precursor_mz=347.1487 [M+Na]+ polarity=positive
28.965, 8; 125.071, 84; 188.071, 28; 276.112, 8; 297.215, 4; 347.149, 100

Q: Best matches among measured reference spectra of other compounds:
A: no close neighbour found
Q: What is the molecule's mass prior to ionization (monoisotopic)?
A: 324.1586
Q: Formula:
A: C18H20N4O2
Q: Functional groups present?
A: amide; benzene ring; piperidine; pyrimidine
Q: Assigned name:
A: 2-methyl-N-[1-(pyrimidine-5-carbonyl)piperidin-4-yl]benzamide
Q: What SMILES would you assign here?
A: Cc1ccccc1C(=O)NC1CCN(C(=O)c2cncnc2)CC1
Q: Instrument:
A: Bruker timsTOF Pro 2
Q: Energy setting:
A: 20 eV
Q: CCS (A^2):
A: 186.2
